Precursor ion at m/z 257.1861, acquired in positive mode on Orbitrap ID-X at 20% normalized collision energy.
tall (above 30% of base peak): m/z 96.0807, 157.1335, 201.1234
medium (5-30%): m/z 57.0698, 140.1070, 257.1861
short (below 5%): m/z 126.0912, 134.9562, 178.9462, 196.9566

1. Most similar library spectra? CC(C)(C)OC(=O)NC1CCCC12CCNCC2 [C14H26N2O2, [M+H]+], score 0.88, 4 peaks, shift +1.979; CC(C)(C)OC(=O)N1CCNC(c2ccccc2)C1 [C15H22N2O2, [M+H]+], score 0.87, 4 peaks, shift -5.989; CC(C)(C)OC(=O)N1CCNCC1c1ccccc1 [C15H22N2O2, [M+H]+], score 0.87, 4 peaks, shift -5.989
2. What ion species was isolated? [M+H]+
3. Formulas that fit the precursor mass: C13H24N2O3 (+0.5 ppm)
4. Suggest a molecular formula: C13H24N2O3
5. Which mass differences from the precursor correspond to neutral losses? C4H8 (butene) to 201.1234; C5H8O2 (a Boc group, as isobutene + CO2) to 157.1335
6. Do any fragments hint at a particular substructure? 57.0698 = butyl cation
7. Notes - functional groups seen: secondary amine; carbamate; piperidine; morpholine
8. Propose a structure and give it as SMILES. CC(C)(C)OC(=O)N1CCC2(CC1)CNCCO2
